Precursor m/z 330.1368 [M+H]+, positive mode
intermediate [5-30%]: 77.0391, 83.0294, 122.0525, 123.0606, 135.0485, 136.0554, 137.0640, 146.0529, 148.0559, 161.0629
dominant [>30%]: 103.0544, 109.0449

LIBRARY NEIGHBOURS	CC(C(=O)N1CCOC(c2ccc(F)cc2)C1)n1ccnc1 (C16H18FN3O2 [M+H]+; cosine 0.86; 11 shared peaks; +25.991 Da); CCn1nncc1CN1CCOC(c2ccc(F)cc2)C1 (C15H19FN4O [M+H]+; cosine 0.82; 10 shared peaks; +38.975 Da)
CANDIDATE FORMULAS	C13H17F2N5O3 (-1.3 ppm), C16H16FN5O2 (+2.2 ppm), C14H21FN3O3P (-2.8 ppm), C18H19NO5 (+9.7 ppm); 45 CHNOPSFCl formulas within 10 ppm
FORMULA	C16H16FN5O2
RDBE	11
SMILES	O=C(Cn1cnc(C#N)n1)N1CC(C)OC(c2ccc(F)cc2)C1
INSTRUMENT	Bruker timsTOF Pro 2
COLLISION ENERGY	60 eV
CCS	188.3
